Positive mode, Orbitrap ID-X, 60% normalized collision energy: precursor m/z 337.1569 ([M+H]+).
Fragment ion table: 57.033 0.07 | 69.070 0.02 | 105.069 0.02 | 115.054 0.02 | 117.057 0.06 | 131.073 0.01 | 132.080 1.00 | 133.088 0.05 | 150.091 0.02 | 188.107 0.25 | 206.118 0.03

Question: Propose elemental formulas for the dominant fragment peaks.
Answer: 188.107 C12H14NO+; 133.088 C9H11N+; 132.080 C9H10N+; 57.033 C3H5O+
Question: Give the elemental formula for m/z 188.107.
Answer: C12H14NO+
Question: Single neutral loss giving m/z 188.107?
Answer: C5H11NO2S
Question: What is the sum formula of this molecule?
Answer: C17H24N2O3S
Question: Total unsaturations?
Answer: 7
Question: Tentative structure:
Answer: CCC(=O)N1CCc2cc(C)c(S(=O)(=O)NC3CCCC3)cc21
Question: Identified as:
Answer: N-CYCLOPENTYL-5-METHYL-1-PROPANOYL-2,3-DIHYDRO-1H-INDOLE-6-SULFONAMIDE
